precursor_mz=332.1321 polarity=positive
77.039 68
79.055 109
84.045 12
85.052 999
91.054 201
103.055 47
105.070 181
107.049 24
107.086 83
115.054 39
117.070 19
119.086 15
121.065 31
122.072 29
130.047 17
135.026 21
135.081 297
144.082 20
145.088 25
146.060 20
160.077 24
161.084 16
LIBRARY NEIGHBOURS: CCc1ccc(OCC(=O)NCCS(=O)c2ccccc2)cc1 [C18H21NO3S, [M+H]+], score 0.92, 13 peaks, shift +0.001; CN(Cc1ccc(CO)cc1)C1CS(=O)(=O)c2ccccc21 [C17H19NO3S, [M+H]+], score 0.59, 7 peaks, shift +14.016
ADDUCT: [M+H]+
NEUTRAL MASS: 331.1242
CANDIDATE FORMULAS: C18H21NO3S (+1.8 ppm), C13H25ClF2NO2P (-9.4 ppm), C8H16F3N7O4 (+9.8 ppm); 57 CHNOPSFCl formulas within 10 ppm
FORMULA: C18H21NO3S
SMILES: Cc1ccc(C)c(OCC(=O)NCCS(=O)c2ccccc2)c1
NAME: N-[2-(benzenesulfinyl)ethyl]-2-(2,5-dimethylphenoxy)acetamide
INSTRUMENT: Bruker timsTOF Pro 2
COLLISION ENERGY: 60 eV
CCS: 181.6
